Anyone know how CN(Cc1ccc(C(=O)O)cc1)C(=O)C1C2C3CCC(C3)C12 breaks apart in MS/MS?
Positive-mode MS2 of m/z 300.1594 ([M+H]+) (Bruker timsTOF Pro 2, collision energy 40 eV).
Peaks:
77.039: 4 <C6H5+> | 79.054: 7 <C6H7+> | 107.050: 44 <C7H7O+> | 135.045: 100 <C8H7O2+>
CCS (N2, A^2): 174.7
